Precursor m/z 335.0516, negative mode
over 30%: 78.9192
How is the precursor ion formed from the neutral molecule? [M-H]-. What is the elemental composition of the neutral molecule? C14H17BrN4O. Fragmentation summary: 78.9192 Br-. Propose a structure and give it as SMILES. Cn1cc(C(=O)Nc2ccncc2Br)c(C(C)(C)C)n1. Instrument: Bruker timsTOF Pro 2. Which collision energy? 40 eV. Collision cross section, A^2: 174.6.
